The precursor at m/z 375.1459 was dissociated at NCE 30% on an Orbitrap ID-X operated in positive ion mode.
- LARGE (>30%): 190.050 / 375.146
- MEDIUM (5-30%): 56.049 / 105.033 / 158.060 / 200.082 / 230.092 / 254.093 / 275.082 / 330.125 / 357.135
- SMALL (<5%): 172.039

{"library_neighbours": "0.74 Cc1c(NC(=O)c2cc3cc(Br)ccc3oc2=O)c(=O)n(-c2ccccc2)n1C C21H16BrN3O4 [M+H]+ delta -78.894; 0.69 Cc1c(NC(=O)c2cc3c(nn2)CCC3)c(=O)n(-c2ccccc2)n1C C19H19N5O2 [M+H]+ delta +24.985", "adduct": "[M+H]+", "formula": "C21H18N4O3", "fragments": "357.135 C21H17N4O2+; 230.092 C12H12N3O2+; 200.082 C11H10N3O+; 172.039 C10H6NO2+; 158.060 C10H8NO+", "smiles": "Cc1c(NC(=O)c2cc(-c3ccccc3)on2)c(=O)n(-c2ccccc2)n1C"}
